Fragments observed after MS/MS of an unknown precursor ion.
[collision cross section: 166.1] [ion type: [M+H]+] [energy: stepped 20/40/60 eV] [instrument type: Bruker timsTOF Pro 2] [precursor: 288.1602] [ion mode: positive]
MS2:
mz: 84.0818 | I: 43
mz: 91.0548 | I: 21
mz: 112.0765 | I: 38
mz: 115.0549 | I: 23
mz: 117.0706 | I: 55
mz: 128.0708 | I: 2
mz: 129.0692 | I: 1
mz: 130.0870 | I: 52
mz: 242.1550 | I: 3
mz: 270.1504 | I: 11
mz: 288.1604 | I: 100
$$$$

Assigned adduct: [M+H]+. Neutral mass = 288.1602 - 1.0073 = 287.1529 Da.
17 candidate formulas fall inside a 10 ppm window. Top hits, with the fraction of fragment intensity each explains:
C10H21N7OS +0.3 ppm, 50%
C8H23FN5O3P +2.3 ppm, 58%
C17H21NO3 +2.7 ppm, 81%
C11H22N5O2P +6.3 ppm, 67%
C10H18FN7O2 +8.1 ppm, 67%
The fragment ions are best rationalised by C17H21NO3 (delta +2.7 ppm, RDBE 8).
Peak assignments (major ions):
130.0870 C6H12NO2+, loss of C11H10O
117.0706 C9H9+, loss of C8H13NO3
115.0549 C9H7+, loss of C8H15NO3
112.0765 C6H10NO+, loss of C11H12O2
84.0818 C5H10N+, loss of C12H12O3; tetrahydropyridinium (piperidine type)
Portions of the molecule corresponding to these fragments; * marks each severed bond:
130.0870 *N1CCCC(C(=O)O)C1
117.0706 *CC=Cc1ccccc1
115.0549 *CC=Cc1ccccc1
84.0818 *C1CCCN(*)C1
Identified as 1-(5-phenylpent-4-enoyl)piperidine-3-carboxylic acid (C17H21NO3); SMILES: O=C(O)C1CCCN(C(=O)CCC=Cc2ccccc2)C1
